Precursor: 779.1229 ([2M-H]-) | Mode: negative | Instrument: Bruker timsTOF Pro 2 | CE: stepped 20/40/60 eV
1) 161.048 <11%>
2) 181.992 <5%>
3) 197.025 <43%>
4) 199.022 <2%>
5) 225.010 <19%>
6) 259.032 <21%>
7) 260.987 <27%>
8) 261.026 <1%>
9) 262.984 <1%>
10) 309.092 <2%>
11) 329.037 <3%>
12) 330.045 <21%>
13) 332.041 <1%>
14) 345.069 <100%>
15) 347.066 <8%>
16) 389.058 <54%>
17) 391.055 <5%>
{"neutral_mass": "390.0652", "formula": "C15H19ClN2O6S", "fragments": "389.058 C15H18ClN2O6S-, 181.992 C7H4NO3S-", "smiles": "c1(NC(=O)C(C)(OC)C(=O)O)ccc(Cl)c(S(=O)(=O)N2CCCC2)c1", "name": "2-{[4-chloro-3-(pyrrolidine-1-sulfonyl)phenyl]carbamoyl}-2-methoxy-2-methylacetic acid"}
